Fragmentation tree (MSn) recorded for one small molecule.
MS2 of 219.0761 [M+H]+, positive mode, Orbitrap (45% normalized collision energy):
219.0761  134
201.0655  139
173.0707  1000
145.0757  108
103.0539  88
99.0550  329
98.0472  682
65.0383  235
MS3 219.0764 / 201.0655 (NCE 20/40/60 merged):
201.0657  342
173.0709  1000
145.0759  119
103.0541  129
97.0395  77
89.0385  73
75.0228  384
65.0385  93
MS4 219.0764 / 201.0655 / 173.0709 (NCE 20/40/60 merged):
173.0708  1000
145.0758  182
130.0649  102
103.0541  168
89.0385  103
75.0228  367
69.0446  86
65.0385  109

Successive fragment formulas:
C11H11N2O3+, minus H2O gives C11H9N2O2+, minus CO gives C10H9N2O+
FORMULA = C11H10N2O3
SMILES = Cn1ccnc1Oc1cccc(C(=O)O)c1
